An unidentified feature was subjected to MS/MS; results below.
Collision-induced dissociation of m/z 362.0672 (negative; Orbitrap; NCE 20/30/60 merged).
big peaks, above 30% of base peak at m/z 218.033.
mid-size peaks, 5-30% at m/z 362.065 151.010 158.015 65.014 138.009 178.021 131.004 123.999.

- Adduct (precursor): [M-H]-
- Candidate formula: C16H9F4N5O
- Structure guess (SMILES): c1c(C(=O)Nc2ccc(C#N)cc2)nn2c(C(F)F)cc(C(F)F)nc12
